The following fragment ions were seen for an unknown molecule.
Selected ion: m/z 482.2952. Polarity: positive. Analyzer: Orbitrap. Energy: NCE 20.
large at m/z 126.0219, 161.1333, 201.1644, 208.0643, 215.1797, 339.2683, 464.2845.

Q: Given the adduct [M+H-H2O]+, what is the neutral mass? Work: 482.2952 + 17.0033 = 499.2985 Da.
Elemental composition C26H45NO6S (+3.5 ppm, RDBE 5), picked from 49 formulas within 5 ppm.
Diagnostic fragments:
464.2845 C26H42NO4S+, loss of water (H2O)
339.2683 C24H35O+, loss of C2H9NO4S
208.0643 C7H14NO4S+, loss of C19H30O
201.1644 C15H21+, loss of C11H23NO5S
126.0219 C2H8NO3S+, loss of C24H36O2
Each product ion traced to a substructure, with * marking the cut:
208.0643 *C(C)CCC(=O)NCCS(=O)(=O)O
126.0219 *NCCS(=O)(=O)O
Solution: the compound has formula C26H45NO6S and SMILES CC(CCC(=O)NCCS(=O)(=O)O)C1CCC2C3C(O)CC4CC(O)CCC4(C)C3CCC12C.
